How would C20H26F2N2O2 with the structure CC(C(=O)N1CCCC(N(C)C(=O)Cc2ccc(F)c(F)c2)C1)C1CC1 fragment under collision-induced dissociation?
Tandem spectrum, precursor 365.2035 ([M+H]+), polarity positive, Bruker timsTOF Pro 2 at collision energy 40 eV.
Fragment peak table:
+++ (> 30 %): 84.0818 / 127.0362 / 141.1029 / 295.1262 | ++ (5–30 %): 97.0656 / 98.0973 / 113.1082 / 180.1386 / 186.0730 / 238.1044 / 269.1476 | + (≤ 5 %): 168.0620
Collision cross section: 186.5
